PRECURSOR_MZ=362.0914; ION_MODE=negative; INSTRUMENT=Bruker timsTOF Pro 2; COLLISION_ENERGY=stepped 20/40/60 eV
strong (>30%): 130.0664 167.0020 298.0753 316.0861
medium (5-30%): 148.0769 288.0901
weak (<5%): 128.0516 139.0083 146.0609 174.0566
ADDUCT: [M+HCOO]-
NEUTRAL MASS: 317.0931
FORMULA: C16H16ClN3O2
NEUTRAL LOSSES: CH2O2 (formic acid from the adduct) to 316.0861
GROUPS: alcohol, urea, benzene ring, pyridine, aryl chloride
SMILES: O=C(NCc1ccc(Cl)cn1)NC1c2ccccc2CC1O
NAME: 1-[(5-chloropyridin-2-yl)methyl]-3-[(1R,2S)-2-hydroxy-2,3-dihydro-1H-inden-1-yl]urea
